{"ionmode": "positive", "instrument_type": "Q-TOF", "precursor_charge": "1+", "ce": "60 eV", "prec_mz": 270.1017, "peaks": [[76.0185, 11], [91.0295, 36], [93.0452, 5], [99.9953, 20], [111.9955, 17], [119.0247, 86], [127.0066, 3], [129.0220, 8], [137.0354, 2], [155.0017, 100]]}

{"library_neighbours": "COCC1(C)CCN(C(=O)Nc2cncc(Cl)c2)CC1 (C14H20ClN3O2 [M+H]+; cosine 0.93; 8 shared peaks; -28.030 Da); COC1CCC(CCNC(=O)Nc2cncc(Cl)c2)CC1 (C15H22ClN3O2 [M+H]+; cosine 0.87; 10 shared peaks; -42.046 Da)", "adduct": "[M+H]+", "formula": "C12H16ClN3O2", "smiles": "CC1(CO)CCCN1C(=O)Nc1cncc(Cl)c1"}
